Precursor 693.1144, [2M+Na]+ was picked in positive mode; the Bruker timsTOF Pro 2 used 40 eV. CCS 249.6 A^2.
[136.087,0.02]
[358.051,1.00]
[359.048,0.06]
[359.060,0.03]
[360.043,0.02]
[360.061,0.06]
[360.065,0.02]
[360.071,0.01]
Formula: C16H14FNO4S
Groups: carboxylic acid; amide; benzene ring; morpholine; thiophene; aryl fluoride
Smiles: O=C(O)C1CN(C(=O)c2ccc(-c3ccc(F)cc3)s2)CCO1
